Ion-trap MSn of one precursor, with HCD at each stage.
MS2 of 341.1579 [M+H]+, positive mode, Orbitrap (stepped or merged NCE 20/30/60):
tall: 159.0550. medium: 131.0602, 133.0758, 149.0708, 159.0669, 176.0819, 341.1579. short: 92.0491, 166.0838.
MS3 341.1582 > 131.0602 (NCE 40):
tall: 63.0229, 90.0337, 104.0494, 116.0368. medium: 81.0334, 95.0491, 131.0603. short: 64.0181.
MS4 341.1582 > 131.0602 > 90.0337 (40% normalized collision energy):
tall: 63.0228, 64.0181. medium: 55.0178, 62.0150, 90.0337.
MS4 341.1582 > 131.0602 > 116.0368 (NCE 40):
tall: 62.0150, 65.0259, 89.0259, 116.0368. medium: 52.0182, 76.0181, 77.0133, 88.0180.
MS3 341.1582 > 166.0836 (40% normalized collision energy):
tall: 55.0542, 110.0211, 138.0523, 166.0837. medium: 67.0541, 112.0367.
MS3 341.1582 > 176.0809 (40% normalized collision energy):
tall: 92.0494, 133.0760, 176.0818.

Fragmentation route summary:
C16H20F3N4O+ -(C8H13F3N2O)-> C8H7N2+ -(C2H3N)-> C6H4N+
C16H20F3N4O+ -(C8H13F3N2O)-> C8H7N2+ -(CH3)-> C7H4N2+
C16H20F3N4O+ -(C9H9N3O)-> C7H11F3N+
C16H20F3N4O+ -(C7H10F3N)-> C9H10N3O+
formula: C16H19F3N4O
smiles: Cn1cnc2cc(C(=O)NC3CCN(CC(F)(F)F)CC3)ccc21
